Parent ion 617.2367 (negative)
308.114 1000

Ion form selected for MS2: [2M-H]-. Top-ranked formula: C15H19NO6. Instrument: Bruker timsTOF Pro 2. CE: 20 eV. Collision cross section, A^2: 234.0.
